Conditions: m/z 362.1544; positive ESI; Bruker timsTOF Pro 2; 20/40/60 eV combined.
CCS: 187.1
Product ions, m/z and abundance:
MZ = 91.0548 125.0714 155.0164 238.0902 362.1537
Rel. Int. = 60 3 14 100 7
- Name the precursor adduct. [M+H]+
- Monoisotopic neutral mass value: 361.1460
- Which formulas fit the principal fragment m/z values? 238.0902 C12H16NO2S+; 155.0164 C7H7O2S+; 91.0548 C7H7+
- Which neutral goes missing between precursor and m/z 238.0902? C6H8N2O
- Which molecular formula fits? C18H23N3O3S
- Name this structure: 2-(5-cyclobutyl-1,3,4-oxadiazol-2-yl)-1-(3-methylbenzenesulfonyl)piperidine
- Connectivity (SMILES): Cc1cccc(S(=O)(=O)N2CCCCC2c2nnc(C3CCC3)o2)c1
